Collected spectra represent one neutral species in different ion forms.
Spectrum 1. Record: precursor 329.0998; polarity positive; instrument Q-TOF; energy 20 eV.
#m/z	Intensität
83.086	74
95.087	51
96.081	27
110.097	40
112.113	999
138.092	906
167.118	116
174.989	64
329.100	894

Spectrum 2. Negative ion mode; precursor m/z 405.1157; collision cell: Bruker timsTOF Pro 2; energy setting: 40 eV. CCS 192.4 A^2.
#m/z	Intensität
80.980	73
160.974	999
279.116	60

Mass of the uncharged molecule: 360.1187 from 329.0998 as [M+H-CH3OH]+; 360.1175 from 405.1157 as [M+HCOO]-.
FORMULA	C15H24N2O4S2
FRAGMENTS	from the [M+HCOO]- precursor, 279.116 C14H19N2O2S-; 160.974 C5H5O2S2-; 80.980 C4HS-
SMILES	COC1(C)CCCN(C(=O)NCc2ccc(S(C)(=O)=O)s2)CC1
NAME	N-[(5-methanesulfonylthiophen-2-yl)methyl]-4-methoxy-4-methylazepane-1-carboxamide
